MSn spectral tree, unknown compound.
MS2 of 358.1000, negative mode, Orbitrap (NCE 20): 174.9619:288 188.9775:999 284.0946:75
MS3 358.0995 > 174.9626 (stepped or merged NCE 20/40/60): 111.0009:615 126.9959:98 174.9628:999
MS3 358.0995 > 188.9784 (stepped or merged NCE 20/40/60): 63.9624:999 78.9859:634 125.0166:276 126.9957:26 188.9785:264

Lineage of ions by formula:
C15H21ClN3O3S- -(C9H17N3O)-> C6H4ClO2S-
C15H21ClN3O3S- -(C8H15N3O)-> C7H6ClO2S-
1. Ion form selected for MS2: [M-H]-
2. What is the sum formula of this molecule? C15H22ClN3O3S
3. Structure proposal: c1(S(=O)(=O)CCNC(=O)N2CCN(CC)CC2)ccc(Cl)cc1
